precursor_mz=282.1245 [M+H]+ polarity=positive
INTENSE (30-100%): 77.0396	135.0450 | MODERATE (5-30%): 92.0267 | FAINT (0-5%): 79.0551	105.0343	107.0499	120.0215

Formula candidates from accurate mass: C8H17ClFN7O (+1.8 ppm), C16H15N3O2 (+2.8 ppm), C9H20FN5S2 (+10.0 ppm); 21 CHNOPSFCl formulas within 10 ppm
Molecular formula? C16H15N3O2
Give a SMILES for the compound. CCc1cccnc1-c1noc(-c2ccccc2OC)n1
MS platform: Bruker timsTOF Pro 2
Collision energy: 40 eV
Collision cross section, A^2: 166.0
